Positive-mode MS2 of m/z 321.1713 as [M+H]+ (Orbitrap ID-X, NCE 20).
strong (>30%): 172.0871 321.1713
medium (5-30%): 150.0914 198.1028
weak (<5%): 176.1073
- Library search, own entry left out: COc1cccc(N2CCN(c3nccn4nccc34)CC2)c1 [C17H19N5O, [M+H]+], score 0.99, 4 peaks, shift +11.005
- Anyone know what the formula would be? C19H20N4O
- Which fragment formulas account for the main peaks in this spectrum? 198.1028 C12H12N3+, 172.0871 C10H10N3+, 150.0914 C9H12NO+
- List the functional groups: methoxy, aniline nitrogen, benzene ring, piperazine
- Give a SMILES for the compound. COc1ccccc1N1CCN(c2cnc3ccccc3n2)CC1
